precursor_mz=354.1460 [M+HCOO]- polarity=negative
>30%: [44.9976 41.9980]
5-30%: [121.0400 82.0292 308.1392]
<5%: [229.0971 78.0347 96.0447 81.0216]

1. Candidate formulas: C18H19N3O2 (+0.2 ppm), C10H20F5N3O2 (+0.7 ppm), C10H23N5O4S (+2.3 ppm), C12H25Cl2N5 (-2.9 ppm); 13 CHNOPSFCl formulas within 5 ppm
2. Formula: C18H19N3O2
3. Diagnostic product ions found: 41.9980 = cyanate
4. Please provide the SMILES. n1cccc(C(=O)NCC2CC(=O)N(Cc3ccccc3)C2)c1
5. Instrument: Orbitrap ID-X
6. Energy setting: NCE 60
